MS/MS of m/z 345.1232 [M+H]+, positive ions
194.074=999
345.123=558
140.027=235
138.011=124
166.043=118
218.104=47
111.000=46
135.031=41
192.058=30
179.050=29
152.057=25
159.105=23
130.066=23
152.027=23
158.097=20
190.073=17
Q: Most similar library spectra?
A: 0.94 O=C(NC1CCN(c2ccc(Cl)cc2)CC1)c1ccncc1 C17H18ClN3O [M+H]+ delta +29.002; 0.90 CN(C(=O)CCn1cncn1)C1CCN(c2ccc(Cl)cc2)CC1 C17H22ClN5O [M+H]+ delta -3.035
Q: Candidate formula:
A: C16H17ClN6O
Q: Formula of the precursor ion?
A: C16H18ClN6O+
Q: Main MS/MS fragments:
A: 218.104 C10H12N5O+, 194.074 C11H13ClN+, 192.058 C11H11ClN+, 166.043 C9H9ClN+, 140.027 C7H7ClN+, 138.011 C7H5ClN+, 135.031 C5H3N4O+, 111.000 C6H4Cl+
Q: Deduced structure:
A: O=c1nc(NC2CCN(c3ccc(Cl)cc3)CC2)[nH]c2[nH]ncc12
Q: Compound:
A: 6-{[1-(4-chlorophenyl)piperidin-4-yl]amino}-1H,4H,7H-pyrazolo[3,4-d]pyrimidin-4-one
Q: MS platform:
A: Bruker timsTOF Pro 2
Q: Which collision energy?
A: 20/40/60 eV combined
Q: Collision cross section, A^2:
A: 179.1
